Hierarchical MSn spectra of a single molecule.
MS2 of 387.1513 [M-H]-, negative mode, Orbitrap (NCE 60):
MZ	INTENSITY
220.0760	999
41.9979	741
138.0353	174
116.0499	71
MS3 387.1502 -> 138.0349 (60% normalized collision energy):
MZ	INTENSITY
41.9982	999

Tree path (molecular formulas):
C24H20FN2O2- -(C14H16FNO2)-> C10H4N-
FORMULA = C24H21FN2O2
NAME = 4-fluoro-N-[2-(1H-indol-3-yl)-2-(4-methoxyphenyl)ethyl]benzamide
SMILES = COc1ccc(C(CNC(=O)c2ccc(F)cc2)c2c[nH]c3ccccc23)cc1
